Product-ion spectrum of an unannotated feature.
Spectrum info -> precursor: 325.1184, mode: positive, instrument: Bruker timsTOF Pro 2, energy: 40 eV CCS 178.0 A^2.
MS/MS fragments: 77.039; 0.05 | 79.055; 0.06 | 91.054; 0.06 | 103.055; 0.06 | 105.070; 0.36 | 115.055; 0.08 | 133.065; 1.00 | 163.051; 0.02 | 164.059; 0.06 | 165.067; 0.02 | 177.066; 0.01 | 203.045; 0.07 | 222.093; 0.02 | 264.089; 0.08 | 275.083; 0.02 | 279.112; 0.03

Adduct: [M+H]+
Formula: C18H16N2O4
Smiles: Cn1c(=O)oc2cc(NC(=O)C3OCCc4ccccc43)ccc21
